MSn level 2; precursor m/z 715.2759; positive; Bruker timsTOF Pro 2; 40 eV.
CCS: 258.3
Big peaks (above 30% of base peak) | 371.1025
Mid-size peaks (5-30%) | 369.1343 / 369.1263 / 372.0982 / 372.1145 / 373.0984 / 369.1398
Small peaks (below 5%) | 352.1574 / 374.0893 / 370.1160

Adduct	[2M+Na]+
Formula	C20H18N4O2
Precursor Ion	C40H36N8NaO4+
